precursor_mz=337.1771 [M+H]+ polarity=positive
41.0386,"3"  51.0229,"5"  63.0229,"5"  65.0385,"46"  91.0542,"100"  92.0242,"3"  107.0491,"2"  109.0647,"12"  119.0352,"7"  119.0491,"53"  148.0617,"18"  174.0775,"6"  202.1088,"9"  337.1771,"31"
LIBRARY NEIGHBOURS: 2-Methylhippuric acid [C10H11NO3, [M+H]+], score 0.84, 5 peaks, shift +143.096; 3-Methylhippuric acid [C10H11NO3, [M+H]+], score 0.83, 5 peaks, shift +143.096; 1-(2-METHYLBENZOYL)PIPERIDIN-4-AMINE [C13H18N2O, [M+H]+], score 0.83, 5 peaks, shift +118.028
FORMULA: C18H20N6O
SMILES: N1(c2ncnc3nc[nH]c23)CCC(NC(=O)c2ccccc2C)CC1
INSTRUMENT: Orbitrap ID-X, MSn scans merged into one pseudo-MS2
COLLISION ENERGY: merged NCE 20/30/40/60
